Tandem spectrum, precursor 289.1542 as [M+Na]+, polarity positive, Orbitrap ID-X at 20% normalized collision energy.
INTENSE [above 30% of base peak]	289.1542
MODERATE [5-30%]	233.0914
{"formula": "C12H27O4P", "fragments": "233.0914 C8H19NaO4P+", "smiles": "CCCCOP(=O)(OCCCC)OCCCC", "name": "Tributyl phosphate"}
